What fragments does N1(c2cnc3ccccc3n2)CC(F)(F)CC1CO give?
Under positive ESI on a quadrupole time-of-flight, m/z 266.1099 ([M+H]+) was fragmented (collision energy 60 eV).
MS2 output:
74.0159 [5],
75.0236 [15],
76.0188 [5],
102.0343 [100],
118.0529 [4],
129.0452 [49] (C8H5N2+),
130.0422 [21],
170.0718 [5] (C10H8N3+)
CCS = 154.1
